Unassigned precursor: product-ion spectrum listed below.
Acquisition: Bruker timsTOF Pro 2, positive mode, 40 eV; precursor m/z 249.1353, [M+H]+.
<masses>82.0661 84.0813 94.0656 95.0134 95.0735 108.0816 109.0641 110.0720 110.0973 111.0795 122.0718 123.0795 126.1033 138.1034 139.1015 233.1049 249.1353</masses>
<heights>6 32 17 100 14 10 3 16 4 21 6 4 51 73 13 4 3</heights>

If [M+H]+ is correct, the neutral compound is 249.1353 - 1.0073 = 248.1280 Da.
8 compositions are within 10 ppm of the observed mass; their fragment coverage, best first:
C12H16N4O2 +2.8 ppm, 96%
C9H17FN4O3 -1.8 ppm, 66%
C7H17ClN8 +6.3 ppm, 66%
Fragments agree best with C12H16N4O2, which has 7 rings plus double bonds and a +2.8 ppm error.
Fragment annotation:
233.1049 C11H13N4O2+, loss of CH4
138.1034 C7H12N3+, loss of C5H5NO2
126.1033 C6H12N3+, loss of C6H5NO2
122.0718 C6H8N3+, loss of C6H9NO2
110.0720 C5H8N3+, loss of C7H9NO2
95.0134 C5H3O2+, loss of C7H14N4
82.0661 C5H8N+, loss of C7H9N3O2
Pieces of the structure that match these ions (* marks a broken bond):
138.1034 *Cc1nnc(C(C)C)n1C
126.1033 *c1nnc(C(C)C)n1C
122.0718 *c1nnc(C(C)C)n1C
95.0134 *C(=O)c1ccco1
Candidate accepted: c1ccc(C(=O)NCc2nnc(C(C)C)n2C)o1, C12H16N4O2.
